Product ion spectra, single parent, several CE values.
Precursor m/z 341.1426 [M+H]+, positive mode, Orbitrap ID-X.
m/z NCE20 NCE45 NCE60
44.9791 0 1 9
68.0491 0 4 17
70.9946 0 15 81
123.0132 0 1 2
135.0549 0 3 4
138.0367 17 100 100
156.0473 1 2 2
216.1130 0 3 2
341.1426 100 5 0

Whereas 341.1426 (C18H21N4OS+) is the most intense fragment under gentle conditions, 138.0367 (C7H8NS+) prevails under harsh ones.
1. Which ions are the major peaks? 138.0367 C7H8NS+; 68.0491 C4H6N+
2. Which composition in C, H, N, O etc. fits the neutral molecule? C18H20N4OS
3. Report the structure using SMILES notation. C1CN(c2nc3ccccc3o2)CCN1Cc1csc(C2CC2)n1
